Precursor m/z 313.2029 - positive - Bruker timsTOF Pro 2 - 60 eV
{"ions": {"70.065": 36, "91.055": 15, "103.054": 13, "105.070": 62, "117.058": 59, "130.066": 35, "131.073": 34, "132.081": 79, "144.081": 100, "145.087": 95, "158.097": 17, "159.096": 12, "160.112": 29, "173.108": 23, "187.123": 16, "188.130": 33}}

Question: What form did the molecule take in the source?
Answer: [M+H]+
Question: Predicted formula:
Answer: C18H24N4O
Question: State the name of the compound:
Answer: 1-[(5-cyclopropyl-1,2,4-oxadiazol-3-yl)methyl]-4-(2,3-dimethylphenyl)piperazine
Question: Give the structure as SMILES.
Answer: Cc1cccc(N2CCN(Cc3noc(C4CC4)n3)CC2)c1C
